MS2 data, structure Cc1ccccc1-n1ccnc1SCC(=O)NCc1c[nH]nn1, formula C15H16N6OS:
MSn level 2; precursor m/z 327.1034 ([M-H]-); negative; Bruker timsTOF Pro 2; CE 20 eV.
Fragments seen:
97.0522 = 50 (C3H5N4-), 97.9944 = 10 (C3H2N2S-), 135.0322 = 7, 172.0889 = 6, 189.0497 = 45 (C10H9N2S-), 203.0644 = 15 (C11H11N2S-), 246.0704 = 100 (C12H12N3OS-), 327.1027 = 39 (C15H15N6OS-)
